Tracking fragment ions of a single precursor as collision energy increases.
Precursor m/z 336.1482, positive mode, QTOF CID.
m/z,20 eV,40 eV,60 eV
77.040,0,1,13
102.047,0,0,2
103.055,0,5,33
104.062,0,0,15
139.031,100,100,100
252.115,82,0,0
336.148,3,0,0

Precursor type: [M+H]+. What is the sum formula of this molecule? C17H22ClN3O2. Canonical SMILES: Cc1noc(C(NCc2ccc(Cl)cc2C)C2CCOCC2)n1.
